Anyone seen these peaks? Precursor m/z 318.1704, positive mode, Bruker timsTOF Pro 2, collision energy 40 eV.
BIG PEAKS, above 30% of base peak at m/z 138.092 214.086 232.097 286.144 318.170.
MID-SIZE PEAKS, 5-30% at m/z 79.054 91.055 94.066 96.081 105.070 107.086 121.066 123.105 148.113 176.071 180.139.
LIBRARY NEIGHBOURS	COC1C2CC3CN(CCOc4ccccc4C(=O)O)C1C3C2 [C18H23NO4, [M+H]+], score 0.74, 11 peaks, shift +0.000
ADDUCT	[M+H]+
FORMULA	C18H23NO4
GROUPS	carboxylic acid, methoxy, tertiary amine, benzene ring, pyrrolidine
SMILES	COC1C2CC3CN(CCOc4cccc(C(=O)O)c4)C1C3C2
